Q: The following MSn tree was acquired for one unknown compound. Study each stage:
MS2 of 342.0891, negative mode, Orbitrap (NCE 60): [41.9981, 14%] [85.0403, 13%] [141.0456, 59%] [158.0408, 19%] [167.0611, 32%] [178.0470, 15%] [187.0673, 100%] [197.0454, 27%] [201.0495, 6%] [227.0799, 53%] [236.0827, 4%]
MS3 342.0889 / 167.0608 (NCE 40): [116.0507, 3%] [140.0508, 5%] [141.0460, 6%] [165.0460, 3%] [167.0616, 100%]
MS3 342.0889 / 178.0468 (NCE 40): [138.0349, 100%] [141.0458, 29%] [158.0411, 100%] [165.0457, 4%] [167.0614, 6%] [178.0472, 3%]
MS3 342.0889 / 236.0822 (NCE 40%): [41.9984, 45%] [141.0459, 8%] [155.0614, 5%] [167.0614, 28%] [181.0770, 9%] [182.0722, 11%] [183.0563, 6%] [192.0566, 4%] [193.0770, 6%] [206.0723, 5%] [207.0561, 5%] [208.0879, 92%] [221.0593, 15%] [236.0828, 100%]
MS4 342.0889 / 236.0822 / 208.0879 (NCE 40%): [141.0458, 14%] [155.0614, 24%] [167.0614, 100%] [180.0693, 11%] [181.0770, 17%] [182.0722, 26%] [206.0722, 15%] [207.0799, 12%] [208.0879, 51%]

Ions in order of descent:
C15H15F3N3OS-, minus C4H8F3NOS gives C11H7N2-
C15H15F3N3OS-, minus C5H9FN2OS gives C10H6F2N-
Which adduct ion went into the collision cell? [M-H]-
Elemental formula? C15H16F3N3OS
Write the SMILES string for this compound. O=C(NCCc1c(C(F)(F)F)[nH]c2ccccc12)C1CSCN1
